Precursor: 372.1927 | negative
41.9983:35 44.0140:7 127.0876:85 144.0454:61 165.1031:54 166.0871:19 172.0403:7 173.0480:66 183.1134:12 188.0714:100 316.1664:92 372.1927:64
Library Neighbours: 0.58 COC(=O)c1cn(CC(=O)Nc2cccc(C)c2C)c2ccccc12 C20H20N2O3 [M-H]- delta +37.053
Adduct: [M-H]-
Formula: C20H27N3O4
Fragments: 316.1664 C17H22N3O3-; 188.0714 C11H10NO2-; 173.0480 C10H7NO2-; 144.0454 C9H6NO-; 127.0876 C6H11N2O-
Diagnostic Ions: 41.9983 = cyanate
Smiles: CCC(=O)N1CCCCC1C(=O)NC1CC(=O)N(c2cccc(OC)c2)C1
Instrument: Orbitrap ID-X, MSn scans merged into one pseudo-MS2
Collision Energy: NCE 20/30/40/60 merged
